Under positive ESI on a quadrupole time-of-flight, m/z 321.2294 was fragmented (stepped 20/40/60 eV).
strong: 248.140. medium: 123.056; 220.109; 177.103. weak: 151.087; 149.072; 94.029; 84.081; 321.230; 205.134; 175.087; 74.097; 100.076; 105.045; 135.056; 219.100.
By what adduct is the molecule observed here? [M+H]+
Formula: C17H28N4O2
Major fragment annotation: 248.140 C13H18N3O2+; 220.109 C11H14N3O2+; 123.056 C6H7N2O+
Identify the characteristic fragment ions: 84.081 = tetrahydropyridinium (piperidine type)
Which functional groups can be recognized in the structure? urea; pyridine; piperidine
Candidate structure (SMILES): CCOc1cccc(N2CCC(NC(=O)N(C)C(C)C)CC2)n1
Compound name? 1-[1-(6-ethoxypyridin-2-yl)piperidin-4-yl]-3-methyl-3-(propan-2-yl)urea
